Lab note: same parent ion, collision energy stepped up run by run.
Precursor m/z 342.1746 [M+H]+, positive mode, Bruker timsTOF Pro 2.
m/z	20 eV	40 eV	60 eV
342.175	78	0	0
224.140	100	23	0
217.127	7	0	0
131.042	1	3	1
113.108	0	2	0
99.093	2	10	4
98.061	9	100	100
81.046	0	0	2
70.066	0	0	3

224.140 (C11H18N3O2+) dominates at low energy and 98.061 (C5H8NO+) at high energy.
Which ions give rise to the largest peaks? 224.140 C11H18N3O2+; 98.061 C5H8NO+
Assigned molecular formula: C15H21F2N5O2
Name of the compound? 5-(4-{[1-(difluoromethyl)-1H-imidazol-2-yl]methyl}piperazine-1-carbonyl)-1-methylpyrrolidin-2-one
Inferred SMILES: C1CN(Cc2nccn2C(F)F)CCN1C(=O)C1CCC(=O)N1C
